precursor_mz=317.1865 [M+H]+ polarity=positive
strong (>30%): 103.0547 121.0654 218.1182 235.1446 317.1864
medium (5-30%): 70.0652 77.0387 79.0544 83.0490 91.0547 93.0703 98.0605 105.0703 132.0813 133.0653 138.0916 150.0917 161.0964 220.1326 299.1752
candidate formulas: C10H26ClFN6O2 (+0.8 ppm), C18H24N2O3 (+1.7 ppm), C13H24F4N2O2 (+5.8 ppm), C13H22F2N6O (-9.8 ppm); 24 CHNOPSFCl formulas within 10 ppm
formula: C18H24N2O3
fragments: 235.1446 C13H19N2O2+; 218.1182 C13H16NO2+; 133.0653 C9H9O+; 121.0654 C8H9O+; 103.0547 C8H7+
groups: amide, benzene ring
smiles: O=C(COc1ccc(CCNC(=O)C2CCC2)cc1)NC1CC1
instrument: Bruker timsTOF Pro 2
collision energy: 20/40/60 eV combined
ccs: 172.3
